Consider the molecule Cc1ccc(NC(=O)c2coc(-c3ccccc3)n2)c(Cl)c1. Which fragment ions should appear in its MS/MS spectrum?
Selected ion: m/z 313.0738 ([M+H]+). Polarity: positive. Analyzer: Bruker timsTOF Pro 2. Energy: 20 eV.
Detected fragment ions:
```text
116.0504 0.04 [C8H6N+]
144.0456 0.03 [C9H6NO+]
172.0402 1.00 [C10H6NO2+]
190.0511 0.08
295.0641 0.06 [C17H12ClN2O+]
313.0749 0.19 [C17H14ClN2O2+]
```
